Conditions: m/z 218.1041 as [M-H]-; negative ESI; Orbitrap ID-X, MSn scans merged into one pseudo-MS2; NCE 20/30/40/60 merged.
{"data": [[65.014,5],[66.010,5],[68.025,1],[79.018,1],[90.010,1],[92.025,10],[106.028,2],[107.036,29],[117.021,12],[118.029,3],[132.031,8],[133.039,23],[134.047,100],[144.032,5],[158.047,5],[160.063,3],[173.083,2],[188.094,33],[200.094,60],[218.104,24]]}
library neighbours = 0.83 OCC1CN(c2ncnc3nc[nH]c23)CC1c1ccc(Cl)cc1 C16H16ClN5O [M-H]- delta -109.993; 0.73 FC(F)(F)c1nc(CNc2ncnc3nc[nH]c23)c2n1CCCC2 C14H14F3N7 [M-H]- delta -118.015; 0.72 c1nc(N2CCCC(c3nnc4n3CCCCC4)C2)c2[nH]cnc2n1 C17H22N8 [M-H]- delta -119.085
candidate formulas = C10H13N5O (-2.9 ppm), C5H13F4N5 (+3.0 ppm), C9H17NO5 (+3.2 ppm); 4 CHNOPSFCl formulas within 5 ppm
formula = C10H13N5O
neutral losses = H2O (water) to 200.094; CH2O (formaldehyde) to 188.094
rdbe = 7
class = Organoheterocyclic compounds > Imidazopyrimidines
smiles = CC(=CCNc1ncnc2nc[nH]c12)CO
name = trans-Zeatin
reported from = Zea mays, Solanum lycopersicum, Arabidopsis thaliana, among others
